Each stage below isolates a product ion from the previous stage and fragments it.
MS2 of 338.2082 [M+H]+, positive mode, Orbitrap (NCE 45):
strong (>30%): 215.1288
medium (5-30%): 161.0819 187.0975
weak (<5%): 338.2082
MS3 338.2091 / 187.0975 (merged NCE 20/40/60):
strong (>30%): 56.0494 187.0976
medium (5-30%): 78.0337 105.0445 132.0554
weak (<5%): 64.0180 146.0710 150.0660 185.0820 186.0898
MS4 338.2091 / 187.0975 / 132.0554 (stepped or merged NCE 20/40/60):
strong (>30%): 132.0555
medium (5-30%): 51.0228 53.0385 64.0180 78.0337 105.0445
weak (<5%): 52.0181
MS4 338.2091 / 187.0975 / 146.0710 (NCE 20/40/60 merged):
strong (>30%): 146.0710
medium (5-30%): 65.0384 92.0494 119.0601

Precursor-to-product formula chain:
C18H24N7+, minus C8H13N3 gives C10H11N4+, minus C3H5N gives C7H6N3+
C18H24N7+, minus C8H13N3 gives C10H11N4+, minus C2H3N gives C8H8N3+
1. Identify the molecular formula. C18H23N7
2. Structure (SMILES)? Cc1cnc(N(C)C2CCCN(c3ncnc4c3ccn4C)C2)nc1
